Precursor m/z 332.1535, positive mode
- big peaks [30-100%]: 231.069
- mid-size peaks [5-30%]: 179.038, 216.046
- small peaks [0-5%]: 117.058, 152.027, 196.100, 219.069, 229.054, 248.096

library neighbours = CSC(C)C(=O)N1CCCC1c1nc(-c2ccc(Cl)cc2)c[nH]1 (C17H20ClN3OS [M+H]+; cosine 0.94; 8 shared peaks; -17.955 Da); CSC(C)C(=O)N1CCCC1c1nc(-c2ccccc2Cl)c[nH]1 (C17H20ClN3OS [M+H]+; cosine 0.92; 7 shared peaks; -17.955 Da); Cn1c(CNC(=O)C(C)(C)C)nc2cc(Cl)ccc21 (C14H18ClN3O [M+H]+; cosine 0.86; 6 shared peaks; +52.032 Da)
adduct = [M+H]+
formula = C18H22ClN3O
precursor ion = C18H23ClN3O+
fragments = 231.069 C13H12ClN2+; 179.038 C9H8ClN2+
smiles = CCC(C)C(=O)N1CCCC1c1nc(-c2ccccc2Cl)c[nH]1
name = 1-{2-[4-(2-chlorophenyl)-1H-imidazol-2-yl]pyrrolidin-1-yl}-2-methylbutan-1-one
instrument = Bruker timsTOF Pro 2
collision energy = 40 eV
ccs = 179.5
